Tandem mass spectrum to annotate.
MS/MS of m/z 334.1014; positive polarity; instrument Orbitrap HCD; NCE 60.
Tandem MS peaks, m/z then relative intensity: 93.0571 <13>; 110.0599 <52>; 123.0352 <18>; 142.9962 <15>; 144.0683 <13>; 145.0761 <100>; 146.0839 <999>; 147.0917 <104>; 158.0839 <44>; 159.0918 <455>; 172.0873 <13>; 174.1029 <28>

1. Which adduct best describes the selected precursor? [M+H]+
2. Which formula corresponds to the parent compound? C16H16FN3O2S
3. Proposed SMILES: c1cc(S(=O)(=O)NCCc2cn3ccc(C)cc3n2)ccc1F
